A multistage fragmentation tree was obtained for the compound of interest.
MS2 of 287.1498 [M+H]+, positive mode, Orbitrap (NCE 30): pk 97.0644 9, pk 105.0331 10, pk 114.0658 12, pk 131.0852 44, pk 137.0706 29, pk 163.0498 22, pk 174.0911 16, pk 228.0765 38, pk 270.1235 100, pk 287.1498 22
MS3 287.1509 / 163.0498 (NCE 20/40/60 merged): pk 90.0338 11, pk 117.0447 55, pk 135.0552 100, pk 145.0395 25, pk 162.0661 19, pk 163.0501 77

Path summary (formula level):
C15H19N4O2+, minus C7H12N2 gives C8H7N2O2+
Proposed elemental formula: C15H18N4O2
Which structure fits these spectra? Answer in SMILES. Cc1ccc(C(N)=O)cc1NC(=O)c1cnn(C(C)C)c1
